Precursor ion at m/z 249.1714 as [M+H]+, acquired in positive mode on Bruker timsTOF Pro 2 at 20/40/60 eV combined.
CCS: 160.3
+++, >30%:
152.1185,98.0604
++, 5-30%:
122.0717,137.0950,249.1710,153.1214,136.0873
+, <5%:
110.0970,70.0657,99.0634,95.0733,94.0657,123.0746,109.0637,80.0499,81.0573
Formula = C13H20N4O
Smiles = CN1CC(Nc2nccc(C(C)(C)C)n2)CC1=O
